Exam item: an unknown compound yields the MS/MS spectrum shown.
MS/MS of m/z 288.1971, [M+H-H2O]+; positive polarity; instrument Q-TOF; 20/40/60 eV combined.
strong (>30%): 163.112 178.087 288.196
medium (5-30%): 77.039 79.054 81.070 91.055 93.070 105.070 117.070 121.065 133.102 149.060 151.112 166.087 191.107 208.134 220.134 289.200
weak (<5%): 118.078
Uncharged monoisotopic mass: 305.1991
What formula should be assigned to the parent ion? C18H26NO2+
What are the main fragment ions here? 208.134 C12H18NO2+; 178.087 C10H12NO2+; 163.112 C11H15O+
What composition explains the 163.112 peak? C11H15O+
Which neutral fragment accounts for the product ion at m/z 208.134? C6H8
Is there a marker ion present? 91.055 = benzyl/tropylium
Predicted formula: C18H27NO3
Ring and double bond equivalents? 6
List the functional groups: amide, alcohol, benzene ring
Identify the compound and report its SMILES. Cc1ccc(C(C)C)cc1OCC(=O)NCCC1(CO)CC1
